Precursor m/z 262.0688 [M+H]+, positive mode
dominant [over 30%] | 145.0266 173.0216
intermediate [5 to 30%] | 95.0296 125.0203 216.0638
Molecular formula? C11H10F3NO3
Give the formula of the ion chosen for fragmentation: C11H11F3NO3+
Report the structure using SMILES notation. c1c(C(F)F)ccc(F)c1C(=O)NC(C)C(=O)O
Instrument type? Bruker timsTOF Pro 2
Collision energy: stepped 20/40/60 eV
CCS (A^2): 151.7
